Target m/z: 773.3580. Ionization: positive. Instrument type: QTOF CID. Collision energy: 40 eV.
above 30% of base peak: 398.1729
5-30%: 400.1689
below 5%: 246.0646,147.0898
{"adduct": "[2M+Na]+", "formula": "C19H26ClN5O", "groups": "tertiary amine, benzene ring, morpholine, aryl chloride", "smiles": "CC(c1nnnn1C1CCCCC1)N1CCOC(c2ccccc2Cl)C1"}
